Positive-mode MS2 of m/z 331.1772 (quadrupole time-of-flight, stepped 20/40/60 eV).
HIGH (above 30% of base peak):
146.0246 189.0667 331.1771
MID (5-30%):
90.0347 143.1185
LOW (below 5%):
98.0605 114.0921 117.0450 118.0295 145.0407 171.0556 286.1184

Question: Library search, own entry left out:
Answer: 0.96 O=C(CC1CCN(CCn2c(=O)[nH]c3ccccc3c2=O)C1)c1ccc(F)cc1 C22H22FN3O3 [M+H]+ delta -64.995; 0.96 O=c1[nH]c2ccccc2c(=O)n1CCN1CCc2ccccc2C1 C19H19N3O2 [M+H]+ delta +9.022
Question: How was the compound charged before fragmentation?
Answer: [M+H]+
Question: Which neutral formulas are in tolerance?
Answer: C10H22N10OS (+0.1 ppm), C17H22N4O3 (+2.2 ppm), C14H26N4O3S (-8.0 ppm); 39 CHNOPSFCl formulas within 10 ppm
Question: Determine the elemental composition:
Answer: C17H22N4O3
Question: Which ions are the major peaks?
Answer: 189.0667 C10H9N2O2+, 145.0407 C8H5N2O+, 143.1185 C7H15N2O+
Question: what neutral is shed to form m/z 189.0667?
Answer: C7H14N2O
Question: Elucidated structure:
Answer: CN(C)C(=O)C1CCN(c2nc3ccccc3c(=O)n2CCO)C1
